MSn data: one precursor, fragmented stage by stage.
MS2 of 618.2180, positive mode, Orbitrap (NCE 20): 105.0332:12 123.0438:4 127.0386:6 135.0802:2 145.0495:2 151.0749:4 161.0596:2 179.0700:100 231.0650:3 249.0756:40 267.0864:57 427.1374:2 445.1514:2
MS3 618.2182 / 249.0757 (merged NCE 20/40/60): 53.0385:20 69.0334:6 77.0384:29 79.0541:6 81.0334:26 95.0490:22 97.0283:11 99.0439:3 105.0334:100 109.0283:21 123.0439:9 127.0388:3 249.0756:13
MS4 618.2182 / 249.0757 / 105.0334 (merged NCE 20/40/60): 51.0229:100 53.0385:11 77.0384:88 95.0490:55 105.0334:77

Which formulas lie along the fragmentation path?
C30H36NO13+, minus C17H23NO8 gives C13H13O5+, minus C6H8O4 gives C7H5O+
Question: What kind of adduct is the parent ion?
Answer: [M+NH4]+
Question: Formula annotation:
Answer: C30H32O13
Question: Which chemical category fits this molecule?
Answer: Lipids and lipid-like molecules > Prenol lipids
Question: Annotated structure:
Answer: CC12CC3(O)OC(O1)C1(COC(=O)c4ccc(O)cc4)C3CC21OC1OC(COC(=O)c2ccccc2)C(O)C(O)C1O
Question: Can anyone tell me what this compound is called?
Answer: Benzoyloxypaeoniflorin
